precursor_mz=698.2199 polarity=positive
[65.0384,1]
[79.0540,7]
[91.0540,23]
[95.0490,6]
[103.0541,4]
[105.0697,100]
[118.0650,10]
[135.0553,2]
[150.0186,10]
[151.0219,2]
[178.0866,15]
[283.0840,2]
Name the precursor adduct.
[M+NH4]+
Which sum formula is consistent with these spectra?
C34H36N2O9S2
Structural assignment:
COC(=O)CN(c1ccc(CN(c2ccc(OCc3ccc(C)cc3)c(C(=O)OC)c2)S(=O)(=O)Cc2ccccc2)cc1)S(C)(=O)=O
Can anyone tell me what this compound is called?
PTP1B-IN-2
Instrument:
Orbitrap ID-X
CE:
NCE 60
